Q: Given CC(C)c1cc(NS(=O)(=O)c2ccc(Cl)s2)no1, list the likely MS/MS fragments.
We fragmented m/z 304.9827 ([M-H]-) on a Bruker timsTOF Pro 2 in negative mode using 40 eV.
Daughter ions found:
80.981 (18, C4HS-), 116.957 (100, C4H2ClS-), 180.919 (3, C4H2ClO2S2-)
